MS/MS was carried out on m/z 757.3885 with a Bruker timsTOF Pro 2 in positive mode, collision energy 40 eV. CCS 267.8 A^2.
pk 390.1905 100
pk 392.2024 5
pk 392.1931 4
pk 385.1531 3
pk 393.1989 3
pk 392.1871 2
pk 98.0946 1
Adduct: [2M+Na]+. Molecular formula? C20H25N5O2. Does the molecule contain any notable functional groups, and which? amide, pyridine. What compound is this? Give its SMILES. CC(C)c1nc(C2CCCCCN2C(=O)Cc2c[nH]c3ncccc23)no1.
